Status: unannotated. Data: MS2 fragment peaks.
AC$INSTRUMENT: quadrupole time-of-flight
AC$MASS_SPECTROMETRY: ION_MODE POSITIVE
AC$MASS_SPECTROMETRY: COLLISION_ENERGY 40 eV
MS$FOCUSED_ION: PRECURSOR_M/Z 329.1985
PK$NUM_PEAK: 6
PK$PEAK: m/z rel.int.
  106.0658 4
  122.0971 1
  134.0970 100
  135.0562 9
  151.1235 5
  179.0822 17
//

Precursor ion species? [M+H]+
The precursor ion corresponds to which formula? C18H25N4O2+
For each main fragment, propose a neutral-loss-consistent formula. 179.0822 C9H11N2O2+, 151.1235 C9H15N2+, 135.0562 C7H7N2O+, 134.0970 C9H12N+, 106.0658 C7H8N+
Interpret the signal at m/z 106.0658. C7H8N+
Which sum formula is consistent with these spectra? C18H24N4O2
Groups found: amide; pyridine; pyrazole
Deduced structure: Cc1cnc(CCNC(=O)c2n[nH]c3c2CC(C)OC3C)c(C)c1
Which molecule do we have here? rac-(5R,7S)-N-[2-(3,5-dimethylpyridin-2-yl)ethyl]-5,7-dimethyl-1H,4H,5H,7H-pyrano[3,4-c]pyrazole-3-carboxamide
